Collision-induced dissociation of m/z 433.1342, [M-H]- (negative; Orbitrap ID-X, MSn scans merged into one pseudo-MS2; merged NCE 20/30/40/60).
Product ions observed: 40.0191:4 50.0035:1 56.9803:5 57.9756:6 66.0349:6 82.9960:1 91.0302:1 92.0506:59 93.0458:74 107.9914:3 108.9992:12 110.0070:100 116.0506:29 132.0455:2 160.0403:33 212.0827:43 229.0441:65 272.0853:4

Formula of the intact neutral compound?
C23H22N4O3S
Structure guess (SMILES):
O=C(CNC(=O)c1ccccc1)NCCSc1ccc(C(=O)Nc2ccccc2)cn1
What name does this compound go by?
N-PHENYL-6-({2-[2-(PHENYLFORMAMIDO)ACETAMIDO]ETHYL}SULFANYL)PYRIDINE-3-CARBOXAMIDE
